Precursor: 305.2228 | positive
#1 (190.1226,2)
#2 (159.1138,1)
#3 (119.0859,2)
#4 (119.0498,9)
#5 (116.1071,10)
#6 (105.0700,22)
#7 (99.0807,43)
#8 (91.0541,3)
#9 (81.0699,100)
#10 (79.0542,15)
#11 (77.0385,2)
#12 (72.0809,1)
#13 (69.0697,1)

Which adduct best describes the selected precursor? [M+H]+. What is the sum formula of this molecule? C18H28N2O2. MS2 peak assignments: 116.1071 C6H14NO+; 99.0807 C6H11O+; 91.0541 C7H7+; 81.0699 C6H9+; 79.0542 C6H7+. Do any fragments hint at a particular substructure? 77.0385 = phenyl. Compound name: 3-[2-methyl-2-(2-methylphenyl)propyl]-1-(oxepan-4-yl)urea. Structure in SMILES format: Cc1ccccc1C(C)(C)CNC(=O)NC1CCCOCC1. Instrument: Bruker timsTOF Pro 2. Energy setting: 40 eV. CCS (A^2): 170.1.
